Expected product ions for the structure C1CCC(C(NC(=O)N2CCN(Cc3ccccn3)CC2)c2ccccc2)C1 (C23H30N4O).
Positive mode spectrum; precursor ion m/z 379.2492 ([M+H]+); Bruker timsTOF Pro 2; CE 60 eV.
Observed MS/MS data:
tall [above 30% of base peak]: 91.0554 [C7H7+] 92.0516 [C6H6N+] 99.0926 [C5H11N2+] 135.0924 [C8H11N2+] 178.1347 [C10H16N3+]
medium [5-30%]: 84.0693 [C4H8N2+] 121.0768 [C7H9N2+] 134.0845 [C8H10N2+]
